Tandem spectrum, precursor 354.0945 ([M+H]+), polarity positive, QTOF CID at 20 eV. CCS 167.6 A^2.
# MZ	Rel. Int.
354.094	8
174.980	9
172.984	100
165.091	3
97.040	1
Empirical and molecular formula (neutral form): C15H19N3O3S2
Give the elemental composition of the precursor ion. C15H20N3O3S2+
Which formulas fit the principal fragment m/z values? 172.984 C5H5N2OS2+, 165.091 C10H13O2+
What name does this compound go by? N-[2-(3,4-dimethoxyphenyl)ethyl]-2-[(5-methyl-1,3,4-thiadiazol-2-yl)sulfanyl]acetamide
SMILES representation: COc1ccc(CCNC(=O)CSc2nnc(C)s2)cc1OC
